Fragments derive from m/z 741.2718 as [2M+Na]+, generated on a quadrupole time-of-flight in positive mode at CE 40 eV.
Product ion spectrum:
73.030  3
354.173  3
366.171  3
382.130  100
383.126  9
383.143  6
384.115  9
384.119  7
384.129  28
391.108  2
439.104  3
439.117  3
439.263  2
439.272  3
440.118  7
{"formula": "C19H22ClN3O2", "smiles": "O=C(Cc1ccc(Cl)cn1)N1CC2CC(C1)N(C(=O)C1CC13CC3)C2"}
